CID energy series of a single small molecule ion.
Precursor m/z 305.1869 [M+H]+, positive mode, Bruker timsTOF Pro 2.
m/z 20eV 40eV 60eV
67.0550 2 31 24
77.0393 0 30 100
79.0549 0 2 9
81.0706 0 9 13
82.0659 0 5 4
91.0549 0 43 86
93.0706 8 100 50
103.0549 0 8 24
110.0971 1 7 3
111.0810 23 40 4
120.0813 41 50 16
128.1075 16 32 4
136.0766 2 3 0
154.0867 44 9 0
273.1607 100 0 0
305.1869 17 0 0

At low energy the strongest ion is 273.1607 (C16H21N2O2+), but at high energy 77.0393 (C6H5+) outgrows it.
Give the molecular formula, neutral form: C17H24N2O3
SMILES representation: COC(CNC(=O)N1C2CCC1C(CO)C2)c1ccccc1
